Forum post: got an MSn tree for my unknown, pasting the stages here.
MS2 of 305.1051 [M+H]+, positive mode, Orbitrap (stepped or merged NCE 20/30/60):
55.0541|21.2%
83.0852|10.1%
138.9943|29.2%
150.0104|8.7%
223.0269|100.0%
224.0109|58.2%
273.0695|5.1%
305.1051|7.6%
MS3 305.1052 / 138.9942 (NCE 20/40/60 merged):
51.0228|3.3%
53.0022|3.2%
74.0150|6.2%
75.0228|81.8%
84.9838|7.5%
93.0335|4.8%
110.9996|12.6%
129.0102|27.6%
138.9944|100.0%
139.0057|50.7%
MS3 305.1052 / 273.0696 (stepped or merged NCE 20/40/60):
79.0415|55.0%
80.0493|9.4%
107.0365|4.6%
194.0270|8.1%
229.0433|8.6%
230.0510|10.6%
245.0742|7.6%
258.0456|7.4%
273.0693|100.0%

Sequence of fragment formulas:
C16H18ClN2O2+, minus H4N2 gives C16H14ClO2+
formula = C16H17ClN2O2
smiles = c1cccc(-c2cc(C(=O)NC3CCCCC3)no2)c1Cl
name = 5-(2-chlorophenyl)-N-cyclohexyl-3-isoxazolecarboxamide
